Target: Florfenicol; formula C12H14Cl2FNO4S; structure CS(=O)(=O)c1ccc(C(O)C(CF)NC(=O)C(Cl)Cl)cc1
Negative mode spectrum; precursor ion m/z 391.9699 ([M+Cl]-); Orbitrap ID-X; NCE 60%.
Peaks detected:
intense: 78.985 119.050 185.027 | moderate: 41.998 63.962 82.946 155.017 168.996 170.004 | faint: 121.029 121.065 183.012
